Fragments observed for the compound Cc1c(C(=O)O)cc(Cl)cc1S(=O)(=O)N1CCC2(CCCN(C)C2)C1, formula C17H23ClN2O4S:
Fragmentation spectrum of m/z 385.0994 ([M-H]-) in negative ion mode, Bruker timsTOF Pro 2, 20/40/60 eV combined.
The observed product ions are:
data <- data.frame(mz = c(64.9693, 187.9702, 188.9753, 217.1019, 218.0916, 341.1102, 385.0991),
  intensity = c(3, 4, 3, 100, 18, 65, 31),
  label = c("HO2S-", "C7H5ClO2S-", NA, "C9H17N2O2S-", NA, "C16H22ClN2O2S-", "C17H22ClN2O4S-"))
CCS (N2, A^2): 259.2
